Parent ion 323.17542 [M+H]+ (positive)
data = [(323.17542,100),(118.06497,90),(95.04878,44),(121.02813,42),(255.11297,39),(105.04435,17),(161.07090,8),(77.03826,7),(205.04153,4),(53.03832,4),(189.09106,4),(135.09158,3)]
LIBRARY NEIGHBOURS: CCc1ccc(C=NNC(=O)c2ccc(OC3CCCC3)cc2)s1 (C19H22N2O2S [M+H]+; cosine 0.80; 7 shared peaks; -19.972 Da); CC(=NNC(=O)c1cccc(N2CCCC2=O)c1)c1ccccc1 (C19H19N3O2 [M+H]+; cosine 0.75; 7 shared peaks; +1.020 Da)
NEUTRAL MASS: 322.1681
FORMULA: C20H22N2O2
PRECURSOR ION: C20H23N2O2+
SMILES: CC(=NNC(=O)c1ccc(OC2CCCC2)cc1)c1ccccc1
INSTRUMENT: Orbitrap ID-X
COLLISION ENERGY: merged NCE 20/30/60
